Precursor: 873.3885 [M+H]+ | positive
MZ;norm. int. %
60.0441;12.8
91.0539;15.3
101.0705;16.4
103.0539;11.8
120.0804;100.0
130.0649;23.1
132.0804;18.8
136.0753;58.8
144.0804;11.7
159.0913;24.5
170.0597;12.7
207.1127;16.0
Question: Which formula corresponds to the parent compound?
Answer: C42H52N10O11
Question: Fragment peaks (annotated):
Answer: 159.0913 C10H11N2+, 136.0753 C8H10NO+, 132.0804 C9H10N+, 130.0649 C9H8N+, 120.0804 C8H10N+
Question: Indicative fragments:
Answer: 159.0913 = tryptophan immonium, 136.0753 = tyrosine immonium, 130.0649 = indolylmethyl (quinolinium), 120.0804 = phenylalanine immonium
Question: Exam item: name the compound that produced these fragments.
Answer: Leucokinin VIII
Question: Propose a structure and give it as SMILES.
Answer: CC(NC(=O)CN)C(=O)NC(CO)C(=O)NC(Cc1ccccc1)C(=O)NC(Cc1ccc(O)cc1)C(=O)NC(CO)C(=O)NC(Cc1c[nH]c2ccccc12)C(=O)NCC(N)=O
Question: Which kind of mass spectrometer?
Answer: Orbitrap ID-X
Question: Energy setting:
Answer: 60% (normalized)
